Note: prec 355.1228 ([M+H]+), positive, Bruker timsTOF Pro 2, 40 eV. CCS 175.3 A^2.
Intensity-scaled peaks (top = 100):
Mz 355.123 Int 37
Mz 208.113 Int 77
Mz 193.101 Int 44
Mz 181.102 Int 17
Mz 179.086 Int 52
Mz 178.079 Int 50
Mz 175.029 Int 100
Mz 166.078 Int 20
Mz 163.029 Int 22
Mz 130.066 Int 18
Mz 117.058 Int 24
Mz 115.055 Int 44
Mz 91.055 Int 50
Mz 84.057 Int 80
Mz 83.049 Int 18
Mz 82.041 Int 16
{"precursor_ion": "C18H19N4O2S+", "formula": "C18H18N4O2S", "groups": "sulfonamide; benzene ring", "smiles": "Cn1nncc1S(=O)(=O)N1Cc2ccccc2C(c2ccccc2)C1"}
